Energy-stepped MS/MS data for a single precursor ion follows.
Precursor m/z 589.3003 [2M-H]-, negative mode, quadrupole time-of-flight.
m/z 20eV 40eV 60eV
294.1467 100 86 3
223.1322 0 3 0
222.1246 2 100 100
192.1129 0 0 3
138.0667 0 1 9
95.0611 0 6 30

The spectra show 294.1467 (C14H20N3O4-) as the strongest signal at low energy, with 222.1246 (C11H16N3O2-) taking its place at high energy.
Fragment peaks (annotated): 294.1467 C14H20N3O4-, 222.1246 C11H16N3O2-, 95.0611 C5H7N2-. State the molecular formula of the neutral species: C14H21N3O4. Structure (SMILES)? C(=O)(c1cnn(CC)c1)N(CCC(=O)O)CC1CCCO1.
